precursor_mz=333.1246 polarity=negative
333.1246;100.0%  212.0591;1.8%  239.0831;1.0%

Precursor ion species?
[M-H]-
Possible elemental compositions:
C20H18N2O3 (+0.4 ppm), C12H22N4O5S (+2.4 ppm), C16H22F3O2P (+2.8 ppm); 30 CHNOPSFCl formulas within 5 ppm
Neutral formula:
C20H18N2O3
Ring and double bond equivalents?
13
SMILES:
O=C(Nc1cccc(OCCOc2ccccc2)c1)c1cccnc1
Instrument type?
Orbitrap ID-X
Which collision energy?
NCE 20%
